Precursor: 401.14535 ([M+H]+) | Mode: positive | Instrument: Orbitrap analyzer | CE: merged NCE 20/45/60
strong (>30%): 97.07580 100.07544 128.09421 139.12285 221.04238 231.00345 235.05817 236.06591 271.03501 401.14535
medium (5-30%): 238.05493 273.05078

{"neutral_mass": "400.1376", "candidate_formulas": "C22H25ClN2OS (+1.2 ppm), C20H21FN4O2S (+2.9 ppm), C22H19F3N2O2 (-4.5 ppm), C12H25FN6O4S2 (+4.5 ppm), C13H21F4N6O2P (-4.7 ppm); 73 CHNOPSFCl formulas within 5 ppm", "formula": "C22H25ClN2OS", "fragments": "231.00345 C13H8ClS+; 100.07544 C5H10NO+; 97.07580 C5H9N2+", "groups": "alcohol, tertiary amine, benzene ring, piperazine, aryl chloride", "name": "Zuclopenthixol", "smiles": "c12cc(Cl)ccc1Sc1ccccc1C2=CCCN1CCN(CCO)CC1"}
